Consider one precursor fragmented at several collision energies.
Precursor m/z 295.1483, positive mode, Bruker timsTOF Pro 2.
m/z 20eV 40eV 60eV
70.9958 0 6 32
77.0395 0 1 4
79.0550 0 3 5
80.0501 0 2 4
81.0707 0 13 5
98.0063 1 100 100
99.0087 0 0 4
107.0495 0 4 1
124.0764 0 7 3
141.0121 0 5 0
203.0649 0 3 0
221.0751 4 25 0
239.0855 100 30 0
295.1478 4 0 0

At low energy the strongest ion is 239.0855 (C11H15N2O2S+), but at high energy 98.0063 (C4H4NS+) outgrows it.
Question: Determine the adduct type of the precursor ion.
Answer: [M+H]+
Question: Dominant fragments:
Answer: 239.0855 C11H15N2O2S+, 221.0751 C11H13N2OS+, 98.0063 C4H4NS+, 81.0707 C6H9+
Question: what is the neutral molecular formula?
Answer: C15H22N2O2S
Question: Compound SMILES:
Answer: CC(C)(C)OC(=O)C1CC2CCC1N2Cc1cscn1
Question: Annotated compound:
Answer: tert-butyl 7-[(1,3-thiazol-4-yl)methyl]-7-azabicyclo[2.2.1]heptane-2-carboxylate
